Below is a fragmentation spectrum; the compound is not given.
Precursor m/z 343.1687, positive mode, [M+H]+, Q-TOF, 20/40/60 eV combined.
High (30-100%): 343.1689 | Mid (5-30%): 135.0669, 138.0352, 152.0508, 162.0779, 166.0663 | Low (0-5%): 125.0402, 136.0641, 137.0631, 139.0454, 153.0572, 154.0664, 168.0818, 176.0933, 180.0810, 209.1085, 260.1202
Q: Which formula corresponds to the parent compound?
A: C17H19FN6O
Q: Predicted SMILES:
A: COc1cc(N2CCN(c3ccc4nnc(C)n4n3)CC2)ccc1F
